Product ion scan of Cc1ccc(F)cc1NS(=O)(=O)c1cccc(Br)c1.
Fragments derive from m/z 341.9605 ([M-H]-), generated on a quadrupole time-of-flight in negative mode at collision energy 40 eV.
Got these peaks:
# MODERATE (5-30%)
341.960 [C13H10BrFNO2S-] 154.949 [C6H4Br-] 123.048 [C7H6FN-]
# MAJOR (above 30% of base peak)
78.920 [Br-] 218.912 [C6H4BrO2S-] 124.057 [C7H7FN-]
